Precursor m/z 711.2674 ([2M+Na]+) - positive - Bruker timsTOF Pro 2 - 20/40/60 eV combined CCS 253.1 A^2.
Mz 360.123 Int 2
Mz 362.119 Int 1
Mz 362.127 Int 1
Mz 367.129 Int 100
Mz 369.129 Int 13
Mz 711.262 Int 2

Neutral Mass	344.1406
Formula	C15H24N2O5S
